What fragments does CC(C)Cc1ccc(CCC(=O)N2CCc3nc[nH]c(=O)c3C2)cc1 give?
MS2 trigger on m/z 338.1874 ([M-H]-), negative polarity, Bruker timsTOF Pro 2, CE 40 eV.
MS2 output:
121.041|100[C6H5N2O-] 123.056|2[C6H7N2O-] 150.067|7[C7H8N3O-] 204.140|10[C13H18NO-] 338.186|14[C20H24N3O2-]
